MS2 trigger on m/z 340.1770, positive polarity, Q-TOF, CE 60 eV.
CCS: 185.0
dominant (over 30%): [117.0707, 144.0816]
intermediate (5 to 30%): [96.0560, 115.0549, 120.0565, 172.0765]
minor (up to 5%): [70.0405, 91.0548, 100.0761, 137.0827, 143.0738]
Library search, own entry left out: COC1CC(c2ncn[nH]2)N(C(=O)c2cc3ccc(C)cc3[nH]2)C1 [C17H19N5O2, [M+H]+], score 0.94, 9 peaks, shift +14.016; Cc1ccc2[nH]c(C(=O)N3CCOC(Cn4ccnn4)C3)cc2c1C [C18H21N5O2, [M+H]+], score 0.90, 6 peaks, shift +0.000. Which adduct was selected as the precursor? [M+H]+. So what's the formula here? C18H21N5O2. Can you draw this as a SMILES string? COC1CC(c2ncn[nH]2)N(C(=O)c2cc3c(C)cc(C)cc3[nH]2)C1.
